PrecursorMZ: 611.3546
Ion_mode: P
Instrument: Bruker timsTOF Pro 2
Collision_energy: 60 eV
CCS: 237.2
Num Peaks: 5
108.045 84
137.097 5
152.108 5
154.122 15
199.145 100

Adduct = [2M+H]+
Fragments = 199.145 C10H19N2O2+, 154.122 C9H16NO+, 152.108 C9H14NO+, 137.097 C9H13O+, 108.045 C6H6NO+
Formula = C16H23N3O3
Groups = amide; piperidine
Smiles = C1CC(C2CCC(C(N)=O)O2)CCN1C(=O)c1cc[nH]c1C
